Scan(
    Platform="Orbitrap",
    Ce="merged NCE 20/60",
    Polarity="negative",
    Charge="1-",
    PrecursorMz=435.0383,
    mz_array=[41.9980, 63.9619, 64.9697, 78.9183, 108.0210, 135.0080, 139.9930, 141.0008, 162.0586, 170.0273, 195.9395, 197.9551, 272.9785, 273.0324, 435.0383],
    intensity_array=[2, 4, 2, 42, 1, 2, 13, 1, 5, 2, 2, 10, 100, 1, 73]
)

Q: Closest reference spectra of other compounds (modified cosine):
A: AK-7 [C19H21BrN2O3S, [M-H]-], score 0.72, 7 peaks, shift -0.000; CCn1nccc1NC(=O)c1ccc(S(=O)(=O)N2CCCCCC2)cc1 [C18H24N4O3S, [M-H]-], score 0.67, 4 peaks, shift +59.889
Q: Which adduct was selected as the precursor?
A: [M-H]-
Q: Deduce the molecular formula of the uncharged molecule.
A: C19H21BrN2O3S
Q: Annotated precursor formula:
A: C19H20BrN2O3S-
Q: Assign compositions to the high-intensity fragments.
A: 272.9785 C13H8BrNO-; 139.9930 C6H4O2S-; 78.9183 Br-
Q: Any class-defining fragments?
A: 78.9183 = bromide; 41.9980 = cyanate
Q: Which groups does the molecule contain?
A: amide; sulfonamide; benzene ring; aryl bromide
Q: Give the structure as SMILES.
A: CN(C1CCCC1)S(=O)(=O)c1ccc(C(=O)Nc2cccc(Br)c2)cc1
